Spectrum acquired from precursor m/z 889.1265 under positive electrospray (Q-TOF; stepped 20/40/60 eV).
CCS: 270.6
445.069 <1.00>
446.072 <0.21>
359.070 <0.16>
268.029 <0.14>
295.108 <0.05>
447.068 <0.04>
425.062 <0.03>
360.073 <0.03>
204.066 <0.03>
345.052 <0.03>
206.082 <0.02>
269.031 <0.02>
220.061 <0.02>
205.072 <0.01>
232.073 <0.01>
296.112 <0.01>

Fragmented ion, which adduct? [2M+H]+. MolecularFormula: C18H15F3N2O6S. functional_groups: carboxylic acid; lactam; aniline nitrogen; sulfonamide; benzene ring; trifluoromethyl. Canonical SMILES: O=C(O)C1CC(=O)N(c2ccc(S(=O)(=O)Nc3cccc(OC(F)(F)F)c3)cc2)C1.
